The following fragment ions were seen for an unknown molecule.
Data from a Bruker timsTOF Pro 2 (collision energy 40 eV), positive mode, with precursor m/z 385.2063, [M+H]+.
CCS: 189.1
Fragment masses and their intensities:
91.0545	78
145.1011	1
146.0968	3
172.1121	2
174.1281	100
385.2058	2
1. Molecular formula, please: C21H28N4OS
2. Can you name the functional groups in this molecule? amide; tertiary amine; benzene ring; piperidine; thiazole
3. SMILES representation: O=C(Nc1nccs1)C1CCCN(C2CCN(Cc3ccccc3)CC2)C1
4. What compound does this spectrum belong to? 1'-benzyl-N-(1,3-thiazol-2-yl)-[1,4'-bipiperidine]-3-carboxamide
